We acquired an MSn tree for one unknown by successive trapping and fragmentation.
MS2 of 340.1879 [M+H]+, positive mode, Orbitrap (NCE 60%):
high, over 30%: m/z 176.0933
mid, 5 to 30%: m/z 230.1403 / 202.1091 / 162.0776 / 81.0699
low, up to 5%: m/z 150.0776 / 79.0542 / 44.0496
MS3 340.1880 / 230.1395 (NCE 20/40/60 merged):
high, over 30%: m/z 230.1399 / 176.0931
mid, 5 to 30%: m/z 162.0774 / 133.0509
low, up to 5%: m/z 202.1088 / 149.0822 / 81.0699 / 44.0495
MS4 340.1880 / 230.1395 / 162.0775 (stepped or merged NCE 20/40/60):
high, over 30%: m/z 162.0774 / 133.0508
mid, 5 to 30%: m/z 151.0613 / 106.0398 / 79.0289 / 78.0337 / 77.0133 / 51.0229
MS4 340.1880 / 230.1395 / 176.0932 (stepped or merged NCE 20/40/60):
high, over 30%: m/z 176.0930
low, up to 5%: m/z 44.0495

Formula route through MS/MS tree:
C17H22N7O+, minus C5H6N2O gives C12H16N5+, minus C5H8 gives C7H8N5+
C17H22N7O+, minus C5H6N2O gives C12H16N5+, minus C4H6 gives C8H10N5+
formula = C17H21N7O
smiles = Cc1cnc(OCC2CCCN(c3ncnc4c3cnn4C)C2)nc1
